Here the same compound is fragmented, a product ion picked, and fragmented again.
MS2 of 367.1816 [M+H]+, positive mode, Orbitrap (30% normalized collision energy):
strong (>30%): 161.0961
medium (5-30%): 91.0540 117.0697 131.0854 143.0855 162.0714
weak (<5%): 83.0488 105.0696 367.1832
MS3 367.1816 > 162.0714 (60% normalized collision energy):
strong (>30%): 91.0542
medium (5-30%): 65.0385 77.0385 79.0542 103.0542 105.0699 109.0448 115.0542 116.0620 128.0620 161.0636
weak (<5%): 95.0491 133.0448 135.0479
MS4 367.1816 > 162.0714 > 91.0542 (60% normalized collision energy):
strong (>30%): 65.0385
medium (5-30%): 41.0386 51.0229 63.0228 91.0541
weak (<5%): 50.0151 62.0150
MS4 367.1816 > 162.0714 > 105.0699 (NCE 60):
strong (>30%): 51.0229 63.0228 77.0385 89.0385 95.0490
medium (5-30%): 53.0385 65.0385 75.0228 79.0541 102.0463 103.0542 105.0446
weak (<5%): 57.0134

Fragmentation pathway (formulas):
C22H24FN2O2+ -(C12H15NO2)-> C10H9FN+ -(C3H2FN)-> C7H7+
C22H24FN2O2+ -(C12H15NO2)-> C10H9FN+ -(C2FN)-> C8H9+
State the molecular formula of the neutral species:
C22H23FN2O2
Propose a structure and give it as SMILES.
O=C(NCCc1c[nH]c2ccc(F)cc12)C1(c2ccccc2)CCOCC1
